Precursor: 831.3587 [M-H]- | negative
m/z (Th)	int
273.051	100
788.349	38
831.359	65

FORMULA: C43H48N10O8
SMILES: CC(=O)c1c(C)c2cnc(Nc3ccc(N4CCN(CCCCNC(=O)COc5cccc6c5C(=O)N(C5CCC(=O)NC5=O)C6=O)CC4)cn3)nc2n(C2CCCC2)c1=O
NAME: BSJ-03-204
INSTRUMENT: Orbitrap ID-X
COLLISION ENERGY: NCE 20
